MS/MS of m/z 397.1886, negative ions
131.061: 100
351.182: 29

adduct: [M+HCOO]-
formula: C20H24N4O2
fragments: 351.182 C20H23N4O2-, 131.061 C8H7N2-
neutral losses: CH2O2 (formic acid from the adduct) to 351.182
groups: methoxy, urea, benzene ring, imidazole
smiles: COc1ccc(CNC(=O)NCCCn2c(C)nc3ccccc32)cc1
instrument: Bruker timsTOF Pro 2
collision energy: 20/40/60 eV combined
ccs: 196.3
